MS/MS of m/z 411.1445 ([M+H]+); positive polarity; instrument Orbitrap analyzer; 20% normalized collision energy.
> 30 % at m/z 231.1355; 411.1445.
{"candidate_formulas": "C19H19ClN8O (+0.5 ppm), C18H19N8O2P (+0.9 ppm), C19H27ClN4S2 (+1.6 ppm), C10H25Cl2FN8O4 (+3.0 ppm), C18H23ClN4O5 (+3.7 ppm); 95 CHNOPSFCl formulas within 5 ppm", "formula": "C19H19ClN8O", "fragments": "231.1355 C11H15N6+", "groups": "tertiary amine; benzene ring; piperazine; pyrimidine; aryl chloride", "smiles": "Cc1nc2cncc(N3CCN(Cc4nc5ccc(Cl)cc5c(=O)[nH]4)CC3)n2n1"}
